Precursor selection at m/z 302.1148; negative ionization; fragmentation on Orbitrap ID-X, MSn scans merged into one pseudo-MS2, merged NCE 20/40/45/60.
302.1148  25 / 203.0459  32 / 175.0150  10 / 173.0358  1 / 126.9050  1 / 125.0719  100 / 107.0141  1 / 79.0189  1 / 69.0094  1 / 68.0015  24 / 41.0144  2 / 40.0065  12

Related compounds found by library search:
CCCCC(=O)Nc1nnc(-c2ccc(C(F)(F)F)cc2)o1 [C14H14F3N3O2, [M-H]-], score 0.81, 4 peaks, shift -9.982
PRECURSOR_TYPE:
[M-H]-
What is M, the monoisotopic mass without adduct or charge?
303.1219
Formula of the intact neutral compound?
C15H17N3O4
Functional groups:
amide, benzene ring
SMILES:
CC(C)(C)C(=O)Nc1nnc(-c2ccc3c(c2)OCCO3)o1
